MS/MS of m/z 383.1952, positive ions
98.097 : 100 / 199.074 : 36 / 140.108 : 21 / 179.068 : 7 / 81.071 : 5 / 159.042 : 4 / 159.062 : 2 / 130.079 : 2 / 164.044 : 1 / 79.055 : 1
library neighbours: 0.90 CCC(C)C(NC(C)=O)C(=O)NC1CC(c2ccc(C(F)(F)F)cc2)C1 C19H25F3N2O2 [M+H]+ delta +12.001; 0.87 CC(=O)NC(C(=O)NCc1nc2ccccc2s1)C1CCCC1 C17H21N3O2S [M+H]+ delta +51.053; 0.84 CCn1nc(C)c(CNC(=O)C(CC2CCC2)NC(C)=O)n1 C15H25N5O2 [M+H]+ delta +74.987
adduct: [M+H]+
neutral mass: 382.1868
formula: C20H25F3N2O2
groups: amide; benzene ring; trifluoromethyl
smiles: CC(=O)NC(CC1CCC1)C(=O)NC1CC(c2ccc(C(F)(F)F)cc2)C1
instrument: Bruker timsTOF Pro 2
collision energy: 40 eV
ccs: 202.3
